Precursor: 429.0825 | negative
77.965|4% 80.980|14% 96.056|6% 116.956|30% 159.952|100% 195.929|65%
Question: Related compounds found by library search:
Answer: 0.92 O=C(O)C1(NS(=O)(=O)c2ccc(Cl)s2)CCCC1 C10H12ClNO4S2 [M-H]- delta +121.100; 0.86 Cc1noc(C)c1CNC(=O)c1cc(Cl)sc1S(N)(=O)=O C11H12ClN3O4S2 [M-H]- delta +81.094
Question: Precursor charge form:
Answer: [M-H]-
Question: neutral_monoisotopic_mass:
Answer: 430.0900
Question: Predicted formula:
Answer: C17H23ClN4O3S2
Question: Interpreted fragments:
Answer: 77.965 NO2S-
Question: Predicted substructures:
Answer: amide, sulfonamide, piperidine, thiophene, pyrazole, aryl chloride
Question: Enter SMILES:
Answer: Cc1cc(NC(=O)C2CCN(S(=O)(=O)c3ccc(Cl)s3)CC2)n(C(C)C)n1
Question: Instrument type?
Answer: Orbitrap ID-X
Question: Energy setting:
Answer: NCE 60
